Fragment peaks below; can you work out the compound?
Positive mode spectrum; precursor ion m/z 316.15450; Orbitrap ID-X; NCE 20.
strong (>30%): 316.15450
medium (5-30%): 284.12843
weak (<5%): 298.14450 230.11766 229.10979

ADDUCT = [M+H]+
FORMULA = C18H21NO4
CLASS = Cephalotaxus alkaloids
SMILES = COC1=CC23CCCN2CCc2cc4c(cc2C3C1O)OCO4
NAME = Cephalotaxine
